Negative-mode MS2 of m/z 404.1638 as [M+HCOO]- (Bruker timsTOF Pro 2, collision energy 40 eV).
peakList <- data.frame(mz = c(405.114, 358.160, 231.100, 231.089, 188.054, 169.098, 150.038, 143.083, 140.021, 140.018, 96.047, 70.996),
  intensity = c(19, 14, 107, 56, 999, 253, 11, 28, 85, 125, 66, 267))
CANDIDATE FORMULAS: C19H25N3O2S (-3.2 ppm), C11H26FN5O5S (+4.8 ppm), C15H26F4NO2P (+5.2 ppm), C12H27F2N5OS2 (+8.6 ppm), C17H21F4N3O (+9.8 ppm); 64 CHNOPSFCl formulas within 10 ppm
FORMULA: C19H25N3O2S
SMILES: Cc1ccc(-c2nc(C)c(C(C)NC(=O)NC3CCOCC3)s2)cc1
